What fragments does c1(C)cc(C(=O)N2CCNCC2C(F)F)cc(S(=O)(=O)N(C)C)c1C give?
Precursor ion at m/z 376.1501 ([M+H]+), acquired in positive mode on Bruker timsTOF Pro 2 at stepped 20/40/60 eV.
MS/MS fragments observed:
+++ (over 30%)	240.070
++ (5 to 30%)	103.055	133.066	149.006	166.009	167.016	195.012	197.027	376.151
+ (up to 5%)	77.039	105.070	119.050	131.050	138.014
Collision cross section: 193.6
